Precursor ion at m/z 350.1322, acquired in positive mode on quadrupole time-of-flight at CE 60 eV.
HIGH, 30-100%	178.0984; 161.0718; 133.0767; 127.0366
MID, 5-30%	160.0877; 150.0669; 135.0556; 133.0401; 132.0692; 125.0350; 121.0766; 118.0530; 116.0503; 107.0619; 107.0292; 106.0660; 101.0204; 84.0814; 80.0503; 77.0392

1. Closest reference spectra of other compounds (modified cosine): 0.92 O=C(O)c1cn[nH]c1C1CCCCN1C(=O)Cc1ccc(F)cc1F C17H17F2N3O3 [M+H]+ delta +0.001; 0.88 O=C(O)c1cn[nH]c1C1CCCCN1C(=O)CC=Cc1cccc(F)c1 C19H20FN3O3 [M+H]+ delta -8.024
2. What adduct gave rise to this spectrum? [M+H]+
3. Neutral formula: C17H17F2N3O3
4. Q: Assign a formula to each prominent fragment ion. 135.0556 C7H7N2O+, 133.0401 C7H5N2O+, 127.0366 C7H5F2+, 125.0350 C5H5N2O2+, 118.0530 C7H6N2+, 107.0292 C7H4F+, 84.0814 C5H10N+
5. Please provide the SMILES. O=C(O)c1cn[nH]c1C1CCCCN1C(=O)Cc1cccc(F)c1F
